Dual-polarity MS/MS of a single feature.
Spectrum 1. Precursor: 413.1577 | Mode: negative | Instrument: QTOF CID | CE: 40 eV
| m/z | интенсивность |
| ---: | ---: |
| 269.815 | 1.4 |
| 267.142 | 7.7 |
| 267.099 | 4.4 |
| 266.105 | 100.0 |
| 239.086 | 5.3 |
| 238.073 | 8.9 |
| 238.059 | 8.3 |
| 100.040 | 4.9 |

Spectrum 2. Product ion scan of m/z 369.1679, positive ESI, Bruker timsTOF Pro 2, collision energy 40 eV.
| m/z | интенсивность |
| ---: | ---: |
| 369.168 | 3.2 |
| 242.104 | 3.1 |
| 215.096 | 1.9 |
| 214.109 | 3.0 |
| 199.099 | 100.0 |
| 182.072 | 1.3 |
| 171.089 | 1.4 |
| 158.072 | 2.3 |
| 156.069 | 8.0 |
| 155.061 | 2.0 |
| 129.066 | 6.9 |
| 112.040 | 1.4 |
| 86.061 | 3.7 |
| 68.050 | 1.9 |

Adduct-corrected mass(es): 368.1595 from 413.1577 as [M+HCOO]-; 368.1606 from 369.1679 as [M+H]+.
FORMULA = C18H20N6O3
FRAGMENTS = from the [M+HCOO]- precursor, 266.105 C14H12N5O-, 238.073 C12H8N5O-, 100.040 C4H6NO2-
SMILES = Cc1cc(C)nn1-c1ccc(-c2noc(C3CC(O)CN3C(C)=O)n2)cn1
